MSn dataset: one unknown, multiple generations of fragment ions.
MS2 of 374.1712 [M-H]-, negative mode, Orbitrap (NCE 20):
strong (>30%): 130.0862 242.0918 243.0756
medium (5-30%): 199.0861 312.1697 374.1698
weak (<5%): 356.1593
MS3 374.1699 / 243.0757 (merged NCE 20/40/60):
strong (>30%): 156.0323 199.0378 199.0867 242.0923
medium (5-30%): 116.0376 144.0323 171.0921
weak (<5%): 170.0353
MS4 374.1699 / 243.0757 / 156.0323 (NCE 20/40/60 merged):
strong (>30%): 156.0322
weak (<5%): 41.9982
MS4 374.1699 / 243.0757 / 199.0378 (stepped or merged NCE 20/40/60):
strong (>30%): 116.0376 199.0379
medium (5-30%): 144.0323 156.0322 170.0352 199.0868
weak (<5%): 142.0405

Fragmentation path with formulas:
C19H24N3O5-, minus C6H13NO2 gives C13H11N2O3-, minus C4H7O2 gives C9H4N2O-
{"formula": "C19H25N3O5", "smiles": "CCC(C)C(NC(=O)C(C(C)C)n1c(=O)[nH]c2ccccc2c1=O)C(=O)O", "name": "EiM07-17671"}
